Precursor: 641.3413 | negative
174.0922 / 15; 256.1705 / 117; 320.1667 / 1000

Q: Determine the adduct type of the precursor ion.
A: [2M-H]-
Q: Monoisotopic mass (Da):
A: 321.1740
Q: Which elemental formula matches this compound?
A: C18H24FNO3
Q: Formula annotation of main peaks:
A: 320.1667 C18H23FNO3-, 256.1705 C17H22NO-
Q: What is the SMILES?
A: O=C(O)c1ccc(CCC(=O)NC(C)C2CCC(F)CC2)cc1
Q: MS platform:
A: Bruker timsTOF Pro 2
Q: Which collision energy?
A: stepped 20/40/60 eV
Q: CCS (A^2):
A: 249.2
